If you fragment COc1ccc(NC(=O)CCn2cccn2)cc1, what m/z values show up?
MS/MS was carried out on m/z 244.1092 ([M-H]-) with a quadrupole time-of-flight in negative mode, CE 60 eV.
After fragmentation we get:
[78.035,100%]
[67.030,75%]
[106.030,66%]
[134.027,14%]
[134.019,8%]
[95.025,2%]
CCS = 160.2
